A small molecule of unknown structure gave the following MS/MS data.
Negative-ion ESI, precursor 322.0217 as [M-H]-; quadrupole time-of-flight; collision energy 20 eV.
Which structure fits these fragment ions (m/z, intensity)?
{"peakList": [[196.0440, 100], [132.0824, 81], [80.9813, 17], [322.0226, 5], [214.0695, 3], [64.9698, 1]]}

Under [M-H]-, neutral M equals 322.0217 + 1.0073 = 323.0290 Da.
Got 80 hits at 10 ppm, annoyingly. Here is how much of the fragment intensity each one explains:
C8H12F3NO7S +1.0 ppm, 100%
C14H13NO4S2 +1.2 ppm, 100%
C13H11FN3O2PS -1.2 ppm, 100%
C11H14FNO5S2 -2.4 ppm, 100%
C6H13Cl2F2N7S -2.6 ppm, 99%
Tied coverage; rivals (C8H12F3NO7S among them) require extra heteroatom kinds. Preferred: C14H13NO4S2, +1.2 ppm, RDBE 9.
Proposed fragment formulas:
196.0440 C9H10NO2S-, loss of C5H2O2S
132.0824 C9H10N-, loss of C5H2O4S2
80.9813 C4HS-, loss of C10H11NO4S
Substructures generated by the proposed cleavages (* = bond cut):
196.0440 *S(=O)(=O)N1c2ccccc2CC1C
132.0824 *N1c2ccccc2CC1C
80.9813 *c1csc(*)c1
The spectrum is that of 5-[(2-methyl-2,3-dihydro-1H-indol-1-yl)sulfonyl]thiophene-3-carboxylic acid, C14H13NO4S2, SMILES CC1Cc2ccccc2N1S(=O)(=O)c1cc(C(=O)O)cs1.
Caveat: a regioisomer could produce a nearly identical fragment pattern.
